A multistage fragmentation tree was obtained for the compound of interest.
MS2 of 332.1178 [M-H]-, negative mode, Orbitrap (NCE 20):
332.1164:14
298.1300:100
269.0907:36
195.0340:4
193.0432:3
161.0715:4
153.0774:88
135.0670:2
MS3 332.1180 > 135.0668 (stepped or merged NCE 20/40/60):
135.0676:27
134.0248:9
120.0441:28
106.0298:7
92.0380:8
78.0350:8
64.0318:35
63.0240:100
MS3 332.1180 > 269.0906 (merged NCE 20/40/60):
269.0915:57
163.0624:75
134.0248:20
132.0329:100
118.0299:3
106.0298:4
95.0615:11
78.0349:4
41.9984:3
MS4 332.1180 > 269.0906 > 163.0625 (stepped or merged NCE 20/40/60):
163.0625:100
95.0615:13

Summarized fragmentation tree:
C15H18N5O2S- -(C9H11NO2S)-> C6H7N4-
formula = C15H19N5O2S
smiles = c1(NC(=S)NNC(=O)c2cc(C)n(C)n2)ccc(OCC)cc1
name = 2-[(1,5-dimethyl-1H-pyrazol-3-yl)carbonyl]-N-(4-ethoxyphenyl)hydrazinecarbothioamide
